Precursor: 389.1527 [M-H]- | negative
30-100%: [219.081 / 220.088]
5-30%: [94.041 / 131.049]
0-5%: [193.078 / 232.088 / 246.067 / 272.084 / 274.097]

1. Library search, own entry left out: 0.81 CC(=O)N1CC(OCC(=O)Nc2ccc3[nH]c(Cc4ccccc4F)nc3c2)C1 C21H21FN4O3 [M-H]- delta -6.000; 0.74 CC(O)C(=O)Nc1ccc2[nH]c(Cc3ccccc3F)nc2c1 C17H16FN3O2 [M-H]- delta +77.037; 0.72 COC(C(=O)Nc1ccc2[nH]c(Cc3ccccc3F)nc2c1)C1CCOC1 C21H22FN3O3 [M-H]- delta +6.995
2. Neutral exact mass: 390.1604
3. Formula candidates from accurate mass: C21H19FN6O (-1.2 ppm), C13H21ClF2N10 (-1.9 ppm), C11H25F2N6O5P (+2.0 ppm), C25H23FO3 (-8.1 ppm); 121 CHNOPSFCl formulas within 10 ppm
4. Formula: C21H19FN6O
5. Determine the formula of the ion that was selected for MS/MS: C21H18FN6O-
6. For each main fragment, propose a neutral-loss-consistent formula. 220.088 C14H10N3-; 94.041 C4H4N3-
7. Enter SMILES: O=C(CCNc1ncccn1)Nc1ccc2[nH]c(Cc3ccccc3F)nc2c1
8. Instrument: Bruker timsTOF Pro 2
9. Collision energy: 60 eV
10. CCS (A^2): 199.6
